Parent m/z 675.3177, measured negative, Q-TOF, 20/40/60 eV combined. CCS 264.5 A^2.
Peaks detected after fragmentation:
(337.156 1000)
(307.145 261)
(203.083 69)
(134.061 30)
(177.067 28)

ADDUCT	[2M-H]-
FORMULA	C20H22N2O3
FRAGMENTS	337.156 C20H21N2O3-; 307.145 C19H19N2O2-; 203.083 C11H11N2O2-; 134.061 C8H8NO-
SMILES	O=C(NC1CC(CO)(c2ccccc2)C1)c1cc(C2CC2)[nH]c(=O)c1
NAME	6-cyclopropyl-2-oxo-N-[(1r,3r)-3-(hydroxymethyl)-3-phenylcyclobutyl]-1,2-dihydropyridine-4-carboxamide
